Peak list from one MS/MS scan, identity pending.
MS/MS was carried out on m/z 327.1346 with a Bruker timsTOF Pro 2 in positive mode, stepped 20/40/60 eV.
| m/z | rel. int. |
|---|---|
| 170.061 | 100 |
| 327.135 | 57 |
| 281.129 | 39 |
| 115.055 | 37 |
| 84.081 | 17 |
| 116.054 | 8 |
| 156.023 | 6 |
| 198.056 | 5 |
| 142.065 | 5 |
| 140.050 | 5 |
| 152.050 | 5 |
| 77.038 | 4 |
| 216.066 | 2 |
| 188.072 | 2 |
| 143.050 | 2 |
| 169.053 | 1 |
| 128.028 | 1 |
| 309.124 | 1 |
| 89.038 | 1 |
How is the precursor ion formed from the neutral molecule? [M+H]+. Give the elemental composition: C18H18N2O4. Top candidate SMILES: O=C(O)C1CCCCN1C(=O)c1cc(Oc2ccccc2)ccn1.
